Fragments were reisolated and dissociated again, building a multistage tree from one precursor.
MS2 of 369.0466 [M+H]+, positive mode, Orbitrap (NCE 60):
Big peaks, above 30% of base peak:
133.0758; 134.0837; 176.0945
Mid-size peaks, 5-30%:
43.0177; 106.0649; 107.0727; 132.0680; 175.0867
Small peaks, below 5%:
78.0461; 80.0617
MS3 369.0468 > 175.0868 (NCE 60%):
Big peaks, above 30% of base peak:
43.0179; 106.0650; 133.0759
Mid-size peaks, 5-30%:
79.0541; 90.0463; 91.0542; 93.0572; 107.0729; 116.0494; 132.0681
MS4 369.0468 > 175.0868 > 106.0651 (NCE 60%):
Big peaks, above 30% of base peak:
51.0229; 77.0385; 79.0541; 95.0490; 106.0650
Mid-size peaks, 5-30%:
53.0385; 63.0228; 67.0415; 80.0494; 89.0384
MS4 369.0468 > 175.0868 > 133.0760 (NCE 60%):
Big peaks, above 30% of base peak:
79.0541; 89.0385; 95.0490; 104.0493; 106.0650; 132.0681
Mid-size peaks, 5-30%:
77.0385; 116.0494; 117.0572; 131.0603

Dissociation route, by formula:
C16H15ClFN2O3S+ -(C6H4ClFO2S)-> C10H11N2O+ -(C3H3NO)-> C7H8N+
C16H15ClFN2O3S+ -(C6H4ClFO2S)-> C10H11N2O+ -(C2H2O)-> C8H9N2+
Formula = C16H14ClFN2O3S
Smiles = CC(=O)N1Cc2ccc(NS(=O)(=O)c3cc(F)cc(Cl)c3)cc2C1
